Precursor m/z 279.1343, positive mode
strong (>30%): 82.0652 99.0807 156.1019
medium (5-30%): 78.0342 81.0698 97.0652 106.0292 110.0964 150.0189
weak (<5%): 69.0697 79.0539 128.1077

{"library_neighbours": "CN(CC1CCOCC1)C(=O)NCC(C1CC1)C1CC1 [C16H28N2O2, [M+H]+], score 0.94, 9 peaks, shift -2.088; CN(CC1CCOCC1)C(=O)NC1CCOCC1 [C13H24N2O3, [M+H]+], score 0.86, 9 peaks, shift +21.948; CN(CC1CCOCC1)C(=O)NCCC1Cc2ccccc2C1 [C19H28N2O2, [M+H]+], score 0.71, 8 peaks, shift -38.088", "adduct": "[M+H]+", "neutral_mass": "278.1267", "formula": "C14H18N2O4", "smiles": "CN(CC1CCOCC1)C(=O)c1ccc(C(=O)O)nc1", "name": "5-{methyl[(oxan-4-yl)methyl]carbamoyl}pyridine-2-carboxylic acid", "instrument": "Bruker timsTOF Pro 2", "collision_energy": "40 eV", "ccs": "171.0"}
